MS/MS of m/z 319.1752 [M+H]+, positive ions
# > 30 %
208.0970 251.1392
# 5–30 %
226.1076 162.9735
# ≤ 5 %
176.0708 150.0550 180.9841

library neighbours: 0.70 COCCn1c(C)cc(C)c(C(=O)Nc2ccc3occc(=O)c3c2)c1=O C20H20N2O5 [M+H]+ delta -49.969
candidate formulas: C15H26O7 (+0.2 ppm), C12H26F3N2O2P (-1.5 ppm), C16H22N4O3 (-4.0 ppm), C12H18N10O (+4.5 ppm); 15 CHNOPSFCl formulas within 5 ppm
formula: C16H22N4O3
precursor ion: C16H23N4O3+
fragments: 251.1392 C13H19N2O3+; 208.0970 C11H14NO3+; 176.0708 C10H10NO2+; 150.0550 C8H8NO2+
groups: amide, methoxy, pyridine, pyrazole
smiles: COCCn1c(C)cc(C)c(C(=O)NCCn2cccn2)c1=O
instrument: Orbitrap ID-X
collision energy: NCE 30
